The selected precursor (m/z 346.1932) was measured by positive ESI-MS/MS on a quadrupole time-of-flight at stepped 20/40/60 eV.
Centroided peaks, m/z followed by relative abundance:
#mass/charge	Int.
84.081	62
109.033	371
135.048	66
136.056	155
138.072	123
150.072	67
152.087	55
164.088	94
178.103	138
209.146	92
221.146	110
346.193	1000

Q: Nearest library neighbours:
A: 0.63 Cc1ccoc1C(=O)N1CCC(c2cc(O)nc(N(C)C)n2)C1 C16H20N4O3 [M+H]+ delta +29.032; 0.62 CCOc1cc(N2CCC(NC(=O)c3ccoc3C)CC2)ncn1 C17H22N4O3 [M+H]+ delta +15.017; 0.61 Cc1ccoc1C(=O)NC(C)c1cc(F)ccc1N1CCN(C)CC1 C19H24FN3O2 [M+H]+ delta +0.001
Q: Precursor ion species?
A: [M+H]+
Q: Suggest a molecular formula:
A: C19H24FN3O2
Q: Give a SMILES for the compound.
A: Cc1ccc(C(=O)NCc2cc(F)ccc2N2CCCN(C)CC2)o1
